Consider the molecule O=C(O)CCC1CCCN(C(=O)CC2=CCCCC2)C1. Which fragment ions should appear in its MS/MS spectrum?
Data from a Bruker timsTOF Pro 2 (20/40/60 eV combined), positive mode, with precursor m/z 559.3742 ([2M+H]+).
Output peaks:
strong (>30%): 280.1912 [C16H26NO3+]
medium (5-30%): 123.0811 [C8H11O+] 158.1178 [C8H16NO2+]
weak (<5%): 119.0512 [C8H7O+] 140.0711 [C7H10NO2+] 140.1062 [C8H14NO+]
